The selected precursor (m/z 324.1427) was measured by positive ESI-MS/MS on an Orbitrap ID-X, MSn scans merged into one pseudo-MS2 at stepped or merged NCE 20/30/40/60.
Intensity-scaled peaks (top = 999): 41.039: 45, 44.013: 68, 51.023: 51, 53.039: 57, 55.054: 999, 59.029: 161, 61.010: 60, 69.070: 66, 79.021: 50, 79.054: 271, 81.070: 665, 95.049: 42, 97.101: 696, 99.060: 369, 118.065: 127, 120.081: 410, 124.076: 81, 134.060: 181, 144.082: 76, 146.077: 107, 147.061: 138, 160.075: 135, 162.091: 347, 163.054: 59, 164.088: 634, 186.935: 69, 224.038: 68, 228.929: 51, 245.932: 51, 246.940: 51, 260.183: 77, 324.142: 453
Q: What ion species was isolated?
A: [M+H]+
Q: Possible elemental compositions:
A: C17H22FNO2S (-0.3 ppm), C20H21NOS (+3.2 ppm), C14H23F2NO3S (-3.9 ppm), C10H19F2N7OS (+4.4 ppm), C16H21NO6 (-4.5 ppm); 17 CHNOPSFCl formulas within 5 ppm
Q: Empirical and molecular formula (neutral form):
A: C14H23F2NO3S
Q: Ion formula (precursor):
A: C14H24F2NO3S+
Q: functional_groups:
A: amide; sulfonamide
Q: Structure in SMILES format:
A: O=C(NS(=O)(=O)CC1CCCCC1)C1CCCC1C(F)F
